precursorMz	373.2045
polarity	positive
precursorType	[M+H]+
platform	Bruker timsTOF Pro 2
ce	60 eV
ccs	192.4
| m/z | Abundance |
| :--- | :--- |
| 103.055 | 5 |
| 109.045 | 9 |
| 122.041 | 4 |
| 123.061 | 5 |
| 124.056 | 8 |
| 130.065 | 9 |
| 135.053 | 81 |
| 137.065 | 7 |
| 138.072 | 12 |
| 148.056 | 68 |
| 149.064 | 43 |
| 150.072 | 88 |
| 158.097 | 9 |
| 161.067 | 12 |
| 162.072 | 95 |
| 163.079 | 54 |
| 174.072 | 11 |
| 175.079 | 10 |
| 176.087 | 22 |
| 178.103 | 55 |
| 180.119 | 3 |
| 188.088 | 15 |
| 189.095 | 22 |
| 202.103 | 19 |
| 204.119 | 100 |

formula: C20H25FN4O2
smiles: CC(NC(=O)c1n[nH]c2c1CCC2)c1cc(F)ccc1N1CCC(O)CC1
